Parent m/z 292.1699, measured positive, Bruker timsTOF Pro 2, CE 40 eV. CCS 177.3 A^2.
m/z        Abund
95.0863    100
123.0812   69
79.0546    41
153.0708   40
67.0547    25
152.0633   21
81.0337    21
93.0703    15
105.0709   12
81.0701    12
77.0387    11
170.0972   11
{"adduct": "[M+H-NH3]+", "formula": "C20H24N2O", "rdbe": "10", "groups": "amide; primary amine; benzene ring", "smiles": "NCC(NC(=O)C1C2CCCCC21)c1ccc2ccccc2c1"}
